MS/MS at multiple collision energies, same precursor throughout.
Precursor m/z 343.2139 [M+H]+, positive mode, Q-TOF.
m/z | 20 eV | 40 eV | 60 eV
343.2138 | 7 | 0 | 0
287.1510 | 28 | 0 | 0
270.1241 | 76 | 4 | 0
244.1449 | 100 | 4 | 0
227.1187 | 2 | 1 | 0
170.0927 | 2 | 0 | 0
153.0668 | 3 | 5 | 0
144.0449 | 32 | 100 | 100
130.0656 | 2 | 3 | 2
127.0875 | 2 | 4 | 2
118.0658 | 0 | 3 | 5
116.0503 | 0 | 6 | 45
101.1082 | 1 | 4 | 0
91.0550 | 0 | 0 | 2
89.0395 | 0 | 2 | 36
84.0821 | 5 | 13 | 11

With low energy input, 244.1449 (C14H18N3O+) is the prominent product ion; with high energy input, 144.0449 (C9H6NO+) is.
1. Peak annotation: 287.1510 C15H19N4O2+; 270.1241 C15H16N3O2+; 244.1449 C14H18N3O+; 144.0449 C9H6NO+; 116.0503 C8H6N+; 84.0821 C5H10N+
2. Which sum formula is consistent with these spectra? C19H26N4O2
3. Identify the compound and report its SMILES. [nH]1c(C(=O)NC2CCN(C(=O)NC(C)(C)C)CC2)cc2ccccc12
